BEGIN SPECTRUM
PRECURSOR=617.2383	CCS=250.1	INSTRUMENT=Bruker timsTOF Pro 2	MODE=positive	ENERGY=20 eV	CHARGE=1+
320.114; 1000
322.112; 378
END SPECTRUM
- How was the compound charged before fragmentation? [2M+Na]+
- Elemental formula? C14H20ClN3O2
